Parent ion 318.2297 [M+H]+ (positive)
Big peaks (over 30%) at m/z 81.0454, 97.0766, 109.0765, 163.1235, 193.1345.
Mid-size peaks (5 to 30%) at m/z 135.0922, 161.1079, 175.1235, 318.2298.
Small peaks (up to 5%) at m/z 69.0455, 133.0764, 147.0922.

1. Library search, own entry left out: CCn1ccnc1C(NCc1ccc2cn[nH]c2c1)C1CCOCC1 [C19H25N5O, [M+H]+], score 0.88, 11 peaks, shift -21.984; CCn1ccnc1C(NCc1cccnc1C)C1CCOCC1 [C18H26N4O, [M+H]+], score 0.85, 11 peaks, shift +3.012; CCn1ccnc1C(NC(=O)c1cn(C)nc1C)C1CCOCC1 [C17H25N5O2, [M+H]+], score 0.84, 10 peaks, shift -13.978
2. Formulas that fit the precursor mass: C15H32N3O2P (-2.5 ppm), C17H27N5O (+2.7 ppm), C12H27F4N5 (+6.8 ppm); 8 CHNOPSFCl formulas within 10 ppm
3. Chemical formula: C17H27N5O
4. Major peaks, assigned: 193.1345 C11H17N2O+, 163.1235 C10H15N2+, 109.0765 C6H9N2+
5. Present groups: secondary amine; imidazole; pyrazole
6. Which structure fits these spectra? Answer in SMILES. CCn1cc(CNC(c2nccn2CC)C2CCOCC2)cn1
7. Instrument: Bruker timsTOF Pro 2
8. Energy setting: 20/40/60 eV combined
9. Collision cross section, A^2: 176.6
